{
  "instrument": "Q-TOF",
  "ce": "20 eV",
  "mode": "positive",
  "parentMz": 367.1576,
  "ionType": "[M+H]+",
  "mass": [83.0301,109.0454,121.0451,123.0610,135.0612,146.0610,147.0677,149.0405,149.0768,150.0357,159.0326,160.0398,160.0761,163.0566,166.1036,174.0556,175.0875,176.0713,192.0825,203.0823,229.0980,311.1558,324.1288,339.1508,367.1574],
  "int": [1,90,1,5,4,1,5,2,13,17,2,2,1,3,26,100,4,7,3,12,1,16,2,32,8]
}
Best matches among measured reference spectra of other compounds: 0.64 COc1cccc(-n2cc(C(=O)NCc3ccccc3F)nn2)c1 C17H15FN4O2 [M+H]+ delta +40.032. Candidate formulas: C14H27ClN4O3S (+3.0 ppm), C20H19FN4O2 (+3.1 ppm), C11H22F4N4O5 (-6.3 ppm), C12H26F3N2O5P (-7.7 ppm), C9H21F3N6O6 (+7.8 ppm); 86 CHNOPSFCl formulas within 10 ppm. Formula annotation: C20H19FN4O2. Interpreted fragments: 166.1036 C10H13FN+; 149.0768 C10H10F+; 109.0454 C7H6F+. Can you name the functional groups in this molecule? amide, methoxy, benzene ring, aryl fluoride. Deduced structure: COc1cccc(-n2cc(C(=O)N3CC(C)(c4ccccc4F)C3)nn2)c1. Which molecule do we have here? 4-[3-(2-fluorophenyl)-3-methylazetidine-1-carbonyl]-1-(3-methoxyphenyl)-1H-1,2,3-triazole.
